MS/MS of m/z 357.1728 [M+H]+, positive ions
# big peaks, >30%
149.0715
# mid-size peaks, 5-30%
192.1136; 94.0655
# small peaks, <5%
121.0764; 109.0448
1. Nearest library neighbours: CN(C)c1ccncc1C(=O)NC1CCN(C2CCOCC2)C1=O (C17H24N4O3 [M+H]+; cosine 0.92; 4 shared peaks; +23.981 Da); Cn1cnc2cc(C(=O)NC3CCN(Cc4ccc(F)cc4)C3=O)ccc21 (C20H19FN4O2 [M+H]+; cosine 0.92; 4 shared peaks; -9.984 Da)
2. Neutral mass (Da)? 356.1649
3. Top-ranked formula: C19H21FN4O2
4. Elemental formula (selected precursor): C19H22FN4O2+
5. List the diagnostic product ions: 109.0448 = fluorobenzyl
6. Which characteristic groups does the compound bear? amide, lactam, benzene ring, pyridine, aryl fluoride
7. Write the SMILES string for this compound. CN(C)c1ccc(C(=O)NC2CCN(Cc3ccc(F)cc3)C2=O)cn1
8. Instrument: Bruker timsTOF Pro 2
9. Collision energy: 40 eV
10. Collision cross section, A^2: 197.7
